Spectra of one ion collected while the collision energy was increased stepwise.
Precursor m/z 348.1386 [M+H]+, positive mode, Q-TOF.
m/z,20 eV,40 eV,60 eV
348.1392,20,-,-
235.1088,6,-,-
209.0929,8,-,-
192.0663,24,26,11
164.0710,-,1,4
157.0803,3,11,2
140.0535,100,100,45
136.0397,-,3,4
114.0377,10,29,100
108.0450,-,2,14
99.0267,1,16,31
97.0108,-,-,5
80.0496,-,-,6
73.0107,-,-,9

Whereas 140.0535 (C7H10NS+) is the most intense fragment under gentle conditions, 114.0377 (C5H8NS+) prevails under harsh ones.
Major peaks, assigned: 192.0663 C10H10NO3+; 157.0803 C7H13N2S+; 140.0535 C7H10NS+; 114.0377 C5H8NS+; 108.0450 C6H6NO+. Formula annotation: C17H21N3O3S. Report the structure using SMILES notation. CCC(=O)Nc1ccc(O)c(C(=O)NC(C)c2sc(C)nc2C)c1.
